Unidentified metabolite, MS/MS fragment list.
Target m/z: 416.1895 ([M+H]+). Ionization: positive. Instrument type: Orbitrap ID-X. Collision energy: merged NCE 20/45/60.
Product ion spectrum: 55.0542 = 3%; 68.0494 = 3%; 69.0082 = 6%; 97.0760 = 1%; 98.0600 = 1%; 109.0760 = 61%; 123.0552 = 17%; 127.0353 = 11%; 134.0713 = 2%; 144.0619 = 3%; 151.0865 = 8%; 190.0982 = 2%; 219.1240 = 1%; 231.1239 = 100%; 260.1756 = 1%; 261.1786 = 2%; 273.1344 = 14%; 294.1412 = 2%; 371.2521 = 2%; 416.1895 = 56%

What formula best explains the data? C21H23F2N5O2. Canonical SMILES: Cc1nn(-c2nc(=O)c(C)c(C)[nH]2)c(C)c1CCC(=O)NCc1c(F)cccc1F.
